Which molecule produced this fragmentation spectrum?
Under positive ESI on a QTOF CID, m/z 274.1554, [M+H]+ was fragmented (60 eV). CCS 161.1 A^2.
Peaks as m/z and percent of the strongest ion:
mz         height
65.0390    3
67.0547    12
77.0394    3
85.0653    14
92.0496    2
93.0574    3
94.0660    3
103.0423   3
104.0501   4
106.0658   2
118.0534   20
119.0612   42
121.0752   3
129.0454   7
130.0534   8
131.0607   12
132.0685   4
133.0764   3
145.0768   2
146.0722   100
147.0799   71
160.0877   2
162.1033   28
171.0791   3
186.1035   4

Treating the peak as [M+H]+ leaves a neutral of 274.1554 - 1.0073 = 273.1481 Da.
Mass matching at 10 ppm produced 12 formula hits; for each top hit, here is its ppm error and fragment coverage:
C8H19N9S -1.1 ppm, 47%
C15H19N3O2 +1.5 ppm, 96%
C12H20FN3O3 -2.7 ppm, 11%
C13H24NO3P -4.6 ppm, 11%
C8H16FN9O +7.1 ppm, 65%
The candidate C15H19N3O2 wins on explained fragment intensity; error +1.5 ppm, RDBE 8.
Can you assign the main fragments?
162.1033 C9H12N3+, loss of C6H8O2
146.0722 C8H8N3+, loss of C7H12O2
131.0607 C8H7N2+, loss of C7H13NO2
130.0534 C8H6N2+, loss of C7H14NO2
129.0454 C8H5N2+, loss of C7H15NO2
119.0612 C7H7N2+, loss of C8H13NO2
118.0534 C7H6N2+, loss of C8H14NO2
85.0653 C5H9O+, loss of C10H11N3O
67.0547 C5H7+, loss of C10H13N3O2
Fragment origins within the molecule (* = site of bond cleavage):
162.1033 *N(C)c1nc2ccccc2n1C
131.0607 *c1nc2ccccc2n1C
130.0534 *c1nc2ccccc2n1C
129.0454 *c1nc2ccccc2n1C
Candidate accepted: CC1CCC(C(=O)N(C)c2nc3ccccc3n2C)O1, C15H19N3O2.
